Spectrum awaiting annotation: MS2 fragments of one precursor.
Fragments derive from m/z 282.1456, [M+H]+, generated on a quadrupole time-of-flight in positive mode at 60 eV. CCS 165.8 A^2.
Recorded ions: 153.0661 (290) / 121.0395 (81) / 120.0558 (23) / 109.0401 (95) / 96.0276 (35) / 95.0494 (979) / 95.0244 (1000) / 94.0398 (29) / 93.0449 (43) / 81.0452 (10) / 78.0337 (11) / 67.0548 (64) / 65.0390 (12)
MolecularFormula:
C13H19N3O4
Structure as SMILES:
COCCn1ccc(C(=O)NC2CCCC2C(=O)O)n1
Compound:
rac-(1R,2S)-2-[1-(2-methoxyethyl)-1H-pyrazole-3-amido]cyclopentane-1-carboxylic acid
